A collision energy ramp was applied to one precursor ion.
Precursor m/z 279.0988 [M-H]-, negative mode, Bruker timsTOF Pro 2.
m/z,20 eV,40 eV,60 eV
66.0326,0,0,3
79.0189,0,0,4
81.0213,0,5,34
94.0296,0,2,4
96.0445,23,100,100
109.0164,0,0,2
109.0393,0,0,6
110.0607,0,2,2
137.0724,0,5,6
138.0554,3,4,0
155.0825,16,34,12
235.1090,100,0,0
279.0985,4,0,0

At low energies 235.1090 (C12H15N2O3-) dominates the spectrum; 96.0445 (C5H6NO-) does so at high energies.
FORMULA: C13H16N2O5
SMILES: CN1CCC(C(=O)NCc2ccc(C(=O)O)o2)CC1=O
